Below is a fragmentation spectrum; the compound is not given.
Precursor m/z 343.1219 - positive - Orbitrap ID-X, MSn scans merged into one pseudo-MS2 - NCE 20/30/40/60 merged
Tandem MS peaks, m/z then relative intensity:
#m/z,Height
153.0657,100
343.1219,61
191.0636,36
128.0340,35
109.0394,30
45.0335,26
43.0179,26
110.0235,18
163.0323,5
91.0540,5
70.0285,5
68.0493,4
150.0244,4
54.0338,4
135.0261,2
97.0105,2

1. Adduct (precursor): [M+H]+
2. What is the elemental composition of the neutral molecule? C17H18N4O2S
3. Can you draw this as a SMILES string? Cc1cc(C(=O)NCCn2nc(-c3cccs3)cc2C2CC2)no1
